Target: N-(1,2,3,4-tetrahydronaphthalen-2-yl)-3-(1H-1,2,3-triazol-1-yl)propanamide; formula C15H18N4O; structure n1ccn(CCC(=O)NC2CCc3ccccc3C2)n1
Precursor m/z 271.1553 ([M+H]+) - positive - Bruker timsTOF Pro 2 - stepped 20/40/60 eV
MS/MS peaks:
271.156 21 C15H19N4O+
202.123 81 C13H16NO+
131.086 100 C10H11+
129.071 9 C10H9+
128.062 2 C10H8+
116.063 10 C9H8+
115.055 6 C9H7+
91.055 41 C7H7+
72.046 5 C3H6NO+
